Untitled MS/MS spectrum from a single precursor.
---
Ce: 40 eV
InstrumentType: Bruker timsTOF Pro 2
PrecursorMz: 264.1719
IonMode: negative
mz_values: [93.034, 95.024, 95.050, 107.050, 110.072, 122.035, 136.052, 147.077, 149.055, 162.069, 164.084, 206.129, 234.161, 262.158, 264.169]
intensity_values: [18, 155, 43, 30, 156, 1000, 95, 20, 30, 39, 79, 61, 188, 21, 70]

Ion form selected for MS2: [M-H]-
Elemental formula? C14H23N3O2
Annotation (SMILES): Cc1nn(C)cc1NC(=O)C1CCCOC1C(C)C
Which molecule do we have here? N-(1,3-dimethyl-1H-pyrazol-4-yl)-2-(propan-2-yl)oxane-3-carboxamide
